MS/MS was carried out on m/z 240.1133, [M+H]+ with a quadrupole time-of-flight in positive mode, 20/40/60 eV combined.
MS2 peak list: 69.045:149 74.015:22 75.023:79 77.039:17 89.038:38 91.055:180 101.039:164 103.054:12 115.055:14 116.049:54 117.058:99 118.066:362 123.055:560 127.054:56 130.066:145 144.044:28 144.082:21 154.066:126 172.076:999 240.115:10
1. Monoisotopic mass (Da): 239.1059
2. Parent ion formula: C14H14N3O+
3. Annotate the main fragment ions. 172.076 C11H10NO+; 154.066 C11H8N+; 130.066 C9H8N+; 123.055 C6H7N2O+; 118.066 C8H8N+; 117.058 C8H7N+; 101.039 C8H5+; 69.045 C3H5N2+
4. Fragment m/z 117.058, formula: C8H7N+
5. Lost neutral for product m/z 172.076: C3H4N2
6. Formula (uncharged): C14H13N3O
7. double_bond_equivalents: 10
8. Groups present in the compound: amide; benzene ring; pyrazole; alkyne
9. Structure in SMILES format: C#Cc1cccc(NC(=O)CCn2cccn2)c1
